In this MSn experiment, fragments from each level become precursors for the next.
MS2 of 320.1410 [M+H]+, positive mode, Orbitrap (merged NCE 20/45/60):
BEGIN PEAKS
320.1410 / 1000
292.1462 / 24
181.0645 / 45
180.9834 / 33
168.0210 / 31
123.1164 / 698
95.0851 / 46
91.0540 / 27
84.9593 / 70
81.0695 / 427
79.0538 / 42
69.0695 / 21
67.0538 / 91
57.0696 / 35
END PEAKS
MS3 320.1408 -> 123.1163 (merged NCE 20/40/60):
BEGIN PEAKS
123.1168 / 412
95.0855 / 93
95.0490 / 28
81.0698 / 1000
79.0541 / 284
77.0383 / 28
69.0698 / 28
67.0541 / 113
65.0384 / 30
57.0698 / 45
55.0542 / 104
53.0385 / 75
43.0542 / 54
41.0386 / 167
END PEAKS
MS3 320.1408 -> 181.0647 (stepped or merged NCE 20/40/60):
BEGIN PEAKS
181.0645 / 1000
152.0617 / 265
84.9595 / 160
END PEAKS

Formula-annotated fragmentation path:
C18H23ClNO2+ -(C9H8ClNO2)-> C9H15+
Chemical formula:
C18H22ClNO2
Please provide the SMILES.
Cc1c(Cl)cccc1NC(=O)C12CCC(C)(C(=O)C1)C2(C)C
What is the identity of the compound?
N-(3-chloro-2-methylphenyl)-4,7,7-trimethyl-3-oxobicyclo[2.2.1]heptane-1-carboxamide
